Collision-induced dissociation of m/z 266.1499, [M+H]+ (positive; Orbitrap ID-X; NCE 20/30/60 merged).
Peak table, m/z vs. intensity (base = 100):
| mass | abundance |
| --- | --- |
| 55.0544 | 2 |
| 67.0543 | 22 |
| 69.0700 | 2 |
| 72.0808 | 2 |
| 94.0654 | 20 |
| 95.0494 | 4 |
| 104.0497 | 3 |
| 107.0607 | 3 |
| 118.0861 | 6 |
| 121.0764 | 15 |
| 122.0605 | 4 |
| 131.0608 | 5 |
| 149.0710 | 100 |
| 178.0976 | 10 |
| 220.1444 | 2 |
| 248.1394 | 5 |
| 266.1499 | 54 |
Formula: C13H19N3O3
Groups: carboxylic acid, amide, pyrimidine
Smiles: OC(=O)C(C)(C)CNC(=O)c1cncnc1C(C)C
